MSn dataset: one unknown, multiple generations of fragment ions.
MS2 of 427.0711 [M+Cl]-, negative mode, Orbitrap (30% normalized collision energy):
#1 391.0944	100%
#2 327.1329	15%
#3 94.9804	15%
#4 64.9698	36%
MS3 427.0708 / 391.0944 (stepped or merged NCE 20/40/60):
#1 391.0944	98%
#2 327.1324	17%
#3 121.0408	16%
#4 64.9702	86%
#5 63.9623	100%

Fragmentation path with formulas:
C16H19ClF3N2O4S-, minus ClH gives C16H18F3N2O4S-
formula: C16H19F3N2O4S
smiles: C1CS(=O)(=O)CCC12CC2C(=O)NCc1ccc(OCC(F)(F)F)nc1
